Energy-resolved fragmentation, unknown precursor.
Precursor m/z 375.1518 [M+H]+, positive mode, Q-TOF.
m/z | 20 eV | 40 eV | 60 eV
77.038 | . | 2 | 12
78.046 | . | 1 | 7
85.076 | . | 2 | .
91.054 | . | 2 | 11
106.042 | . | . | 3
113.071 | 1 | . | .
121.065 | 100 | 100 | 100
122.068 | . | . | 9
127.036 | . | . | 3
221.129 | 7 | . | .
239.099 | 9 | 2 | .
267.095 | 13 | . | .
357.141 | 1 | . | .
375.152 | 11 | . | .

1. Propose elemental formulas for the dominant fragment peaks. 267.095 C13H13F2N2O2+, 121.065 C8H9O+, 91.054 C7H7+, 77.038 C6H5+
2. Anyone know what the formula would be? C20H20F2N2O3
3. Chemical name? 2-(2,3-difluorophenyl)-N-{1-[(4-methoxyphenyl)methyl]-2-oxopyrrolidin-3-yl}acetamide
4. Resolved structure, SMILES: COc1ccc(CN2CCC(NC(=O)Cc3cccc(F)c3F)C2=O)cc1
